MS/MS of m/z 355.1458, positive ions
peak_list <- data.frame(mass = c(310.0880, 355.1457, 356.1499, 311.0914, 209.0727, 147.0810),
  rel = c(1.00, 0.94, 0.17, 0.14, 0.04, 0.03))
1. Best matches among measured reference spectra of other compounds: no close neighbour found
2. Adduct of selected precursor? [M+H]+
3. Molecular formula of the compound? C20H19FN2O3
4. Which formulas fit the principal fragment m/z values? 310.0880 C18H13FNO3+; 209.0727 C10H10FN2O2+
5. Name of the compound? N-[5-(dimethylcarbamoyl)-2-fluorophenyl]-3,7-dimethyl-1-benzofuran-2-carboxamide
6. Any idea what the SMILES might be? Cc1c(C(=O)Nc2cc(C(=O)N(C)C)ccc2F)oc2c(C)cccc12
7. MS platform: Bruker timsTOF Pro 2
8. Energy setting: 20 eV
9. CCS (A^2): 190.1
